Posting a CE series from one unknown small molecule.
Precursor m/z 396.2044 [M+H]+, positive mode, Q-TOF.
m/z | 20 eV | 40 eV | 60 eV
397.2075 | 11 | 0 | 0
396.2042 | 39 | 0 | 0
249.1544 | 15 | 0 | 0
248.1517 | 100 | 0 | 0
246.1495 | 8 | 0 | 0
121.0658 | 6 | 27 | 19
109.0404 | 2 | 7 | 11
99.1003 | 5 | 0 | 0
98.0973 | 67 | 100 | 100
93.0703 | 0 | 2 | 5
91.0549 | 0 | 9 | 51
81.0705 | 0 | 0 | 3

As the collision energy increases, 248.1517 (C12H18N5O+) gives way to 98.0973 (C6H12N+) as the dominant ion.
1. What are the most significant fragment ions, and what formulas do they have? 248.1517 C12H18N5O+; 121.0658 C8H9O+; 109.0404 C5H5N2O+; 98.0973 C6H12N+; 91.0549 C7H7+
2. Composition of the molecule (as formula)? C21H25N5O3
3. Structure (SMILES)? COc1ccccc1CC(=O)N1CCCCCC1c1noc(-c2cnn(C)c2)n1
